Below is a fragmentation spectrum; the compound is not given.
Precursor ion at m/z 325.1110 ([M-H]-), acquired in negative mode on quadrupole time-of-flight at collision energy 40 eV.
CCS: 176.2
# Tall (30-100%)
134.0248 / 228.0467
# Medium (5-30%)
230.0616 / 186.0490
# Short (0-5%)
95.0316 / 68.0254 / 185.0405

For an [M-H]- ion, the uncharged species has mass 325.1110 + 1.0073 = 326.1183 Da.
Only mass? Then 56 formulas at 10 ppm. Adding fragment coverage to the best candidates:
C10H15FN10S -1.0 ppm, 100%
C17H15FN4O2 +1.1 ppm, 100%
C12H16ClFN8 +3.8 ppm, 100%
C10H12F2N10O +5.9 ppm, 100%
No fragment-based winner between C17H15FN4O2 and C10H15FN10S; C17H15FN4O2 is assigned (+1.1 ppm, RDBE 12).
The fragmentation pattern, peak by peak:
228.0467 C13H7FNO2-, loss of C4H7N3
134.0248 C7H4NO2-, loss of C10H10FN3
Bond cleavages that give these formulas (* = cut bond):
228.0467 *Oc1cccc(NC(=O)c2ccc(F)cc2)c1
134.0248 *Oc1cccc(NC(*)=O)c1
Confirmed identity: 4-fluoro-N-{3-[2-(1H-1,2,4-triazol-1-yl)ethoxy]phenyl}benzamide, C17H15FN4O2, O=C(Nc1cccc(OCCn2cncn2)c1)c1ccc(F)cc1
